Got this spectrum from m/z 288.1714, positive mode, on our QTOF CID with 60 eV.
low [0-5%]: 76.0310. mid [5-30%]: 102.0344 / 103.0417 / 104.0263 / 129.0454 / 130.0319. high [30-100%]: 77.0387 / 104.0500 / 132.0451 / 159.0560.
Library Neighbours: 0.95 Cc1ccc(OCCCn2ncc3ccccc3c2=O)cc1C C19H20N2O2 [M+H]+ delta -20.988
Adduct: [M+H]+
Formula: C16H21N3O2
Fragments: 159.0560 C9H7N2O+; 129.0454 C8H5N2+; 77.0387 C6H5+
Diagnostic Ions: 77.0387 = phenyl
Rdbe: 8
Smiles: CC(C)N(C(=O)Cn1ncc2ccccc2c1=O)C(C)C
